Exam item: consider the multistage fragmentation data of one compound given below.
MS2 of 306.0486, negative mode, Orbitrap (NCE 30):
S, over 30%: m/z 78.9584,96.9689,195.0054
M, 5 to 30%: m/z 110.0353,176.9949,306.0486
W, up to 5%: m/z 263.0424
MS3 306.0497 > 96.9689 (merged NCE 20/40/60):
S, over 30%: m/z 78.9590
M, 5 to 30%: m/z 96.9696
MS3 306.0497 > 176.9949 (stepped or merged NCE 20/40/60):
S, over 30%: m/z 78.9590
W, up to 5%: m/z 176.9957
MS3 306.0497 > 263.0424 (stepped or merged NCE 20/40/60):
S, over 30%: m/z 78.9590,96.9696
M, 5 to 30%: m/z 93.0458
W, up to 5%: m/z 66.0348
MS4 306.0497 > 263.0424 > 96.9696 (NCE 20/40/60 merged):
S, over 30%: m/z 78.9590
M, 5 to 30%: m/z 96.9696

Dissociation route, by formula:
C9H13N3O7P- -(C9H11N3O3)-> H2O4P-
C9H13N3O7P- -(CHNO)-> C8H12N2O6P- -(C8H10N2O2)-> H2O4P-
- What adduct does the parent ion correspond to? [M-H]-
- Formula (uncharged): C9H14N3O7P
- Class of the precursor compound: Nucleosides, nucleotides, and analogues > Pyrimidine nucleotides
- Which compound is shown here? [(2R,3S,5R)-3-hydroxy-5-(2-hydroxy-4-iminopyrimidin-1-yl)oxolan-2-yl]methyl dihydrogen phosphate
- Candidate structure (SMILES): Nc1ccn(C2CC(O)C(COP(=O)(O)O)O2)c(=O)n1
- Family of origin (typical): Enterobacteriaceae
